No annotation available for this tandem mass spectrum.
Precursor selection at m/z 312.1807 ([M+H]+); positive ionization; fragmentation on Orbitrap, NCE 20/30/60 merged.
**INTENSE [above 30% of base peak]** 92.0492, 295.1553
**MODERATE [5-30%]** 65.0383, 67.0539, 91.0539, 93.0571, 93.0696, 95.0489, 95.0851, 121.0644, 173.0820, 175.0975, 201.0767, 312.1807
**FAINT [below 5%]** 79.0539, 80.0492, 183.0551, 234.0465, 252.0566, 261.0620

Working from [M+H]+: M = 312.1807 - 1.0073 = 311.1734 Da.
Q: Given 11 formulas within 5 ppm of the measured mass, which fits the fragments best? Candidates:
C16H25NO5 +0.5 ppm, 57%
C17H29NS2 -2.3 ppm, 86%
C17H21N5O -3.8 ppm, 97%
C17H26FNOS +4.9 ppm, 57%
m/z 95.0489 cannot arise from C17H29NS2, but from C17H21N5O it is readily C6H7O+.
Result: C17H21N5O explains the most MS/MS signal at -3.8 ppm, RDBE 10.
Assigned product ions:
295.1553 C17H19N4O+, loss of ammonia (H3N)
201.0767 C10H9N4O+, loss of C7H13N
95.0851 C7H11+, loss of C10H11N5O
95.0489 C6H7O+, loss of C11H15N5
93.0696 C7H9+, loss of C10H13N5O
92.0492 C6H6N+, loss of C11H16N4O
91.0539 C7H7+, loss of C10H15N5O
Which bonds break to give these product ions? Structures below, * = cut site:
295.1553 *C1CC2CC(C(=O)Nc3cnn(Cc4cccnc4)c3)CC12
201.0767 *C(=O)Nc1cnn(Cc2cccnc2)c1
95.0851 *C1CC2CC(*)C2C1
93.0696 *C1CC2CC(*)C2C1
Formula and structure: C17H21N5O; NC1CC2CC(C(=O)Nc3cnn(Cc4cccnc4)c3)CC12
